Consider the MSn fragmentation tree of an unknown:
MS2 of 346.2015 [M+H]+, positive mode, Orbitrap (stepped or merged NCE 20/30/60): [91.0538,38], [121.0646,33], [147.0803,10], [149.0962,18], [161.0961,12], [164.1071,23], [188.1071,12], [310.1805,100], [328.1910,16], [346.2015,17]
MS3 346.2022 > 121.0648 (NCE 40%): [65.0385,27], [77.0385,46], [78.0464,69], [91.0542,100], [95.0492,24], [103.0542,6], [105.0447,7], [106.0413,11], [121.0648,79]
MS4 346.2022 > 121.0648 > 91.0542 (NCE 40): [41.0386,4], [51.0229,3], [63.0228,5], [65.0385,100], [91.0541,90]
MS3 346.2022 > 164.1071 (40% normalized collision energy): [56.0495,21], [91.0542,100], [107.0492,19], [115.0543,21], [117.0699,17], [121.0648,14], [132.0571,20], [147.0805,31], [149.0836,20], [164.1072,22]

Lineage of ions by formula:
C20H28NO4+ -(C12H19NO3)-> C8H9O+ -(CH2O)-> C7H7+
C20H28NO4+ -(C10H14O3)-> C10H14NO+
{"formula": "C20H27NO4", "smiles": "COc1ccc(C(O)C(C)NC(C)C(O)c2ccc(OC)cc2)cc1", "name": "2-{[2-hydroxy-2-(4-methoxyphenyl)-1-methylethyl]amino}-1-(4-methoxyphenyl)-1-propanol"}
